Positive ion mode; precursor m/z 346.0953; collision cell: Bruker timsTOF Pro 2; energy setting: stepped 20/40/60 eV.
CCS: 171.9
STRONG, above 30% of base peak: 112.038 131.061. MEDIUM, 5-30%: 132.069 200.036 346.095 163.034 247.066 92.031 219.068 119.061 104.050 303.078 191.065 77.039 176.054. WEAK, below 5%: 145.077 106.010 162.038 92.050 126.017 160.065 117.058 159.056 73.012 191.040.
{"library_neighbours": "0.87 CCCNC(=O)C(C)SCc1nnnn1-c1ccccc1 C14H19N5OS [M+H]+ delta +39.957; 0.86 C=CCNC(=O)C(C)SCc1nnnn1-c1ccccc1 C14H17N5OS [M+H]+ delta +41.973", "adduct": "[M+H]+", "formula": "C13H14F3N5OS", "precursor_ion": "C13H15F3N5OS+", "fragments": "247.066 C11H11N4OS+; 112.038 C3H5F3N+; 92.031 C3H4F2N+", "smiles": "CC(SCc1nnnn1-c1ccccc1)C(=O)NCC(F)(F)F"}
